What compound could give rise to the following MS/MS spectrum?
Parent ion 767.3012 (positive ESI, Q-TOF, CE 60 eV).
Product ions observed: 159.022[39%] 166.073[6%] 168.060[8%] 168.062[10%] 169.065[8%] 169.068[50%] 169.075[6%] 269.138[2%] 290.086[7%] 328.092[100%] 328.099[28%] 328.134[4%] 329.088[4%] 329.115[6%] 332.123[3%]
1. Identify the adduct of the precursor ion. [2M+H]+
2. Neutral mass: 383.1479
3. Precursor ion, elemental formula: C36H47F4N6O4S2+
4. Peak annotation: 328.092 C14H16F2N3O2S+, 159.022 C5H7N2O2S+
5. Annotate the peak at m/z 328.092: C14H16F2N3O2S+
6. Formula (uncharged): C18H23F2N3O2S
7. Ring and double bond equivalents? 8
8. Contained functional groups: aniline nitrogen; sulfonamide; benzene ring; pyrazole; aryl fluoride
9. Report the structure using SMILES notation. Cc1nn(C(C)(C)C)c(C)c1S(=O)(=O)N1CCCc2ccc(F)c(F)c21
10. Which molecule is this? 1-[(1-tert-butyl-3,5-dimethyl-1H-pyrazol-4-yl)sulfonyl]-7,8-difluoro-1,2,3,4-tetrahydroquinoline
